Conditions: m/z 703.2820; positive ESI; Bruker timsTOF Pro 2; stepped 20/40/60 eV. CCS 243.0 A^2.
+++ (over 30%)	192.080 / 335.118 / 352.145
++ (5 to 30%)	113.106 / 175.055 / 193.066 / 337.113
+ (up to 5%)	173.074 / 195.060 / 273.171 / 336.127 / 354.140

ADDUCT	[2M+H]+
FORMULA	C15H21N5O3S
SMILES	N#Cc1cccc(NC(=O)CCN2CCC(NS(N)(=O)=O)CC2)c1
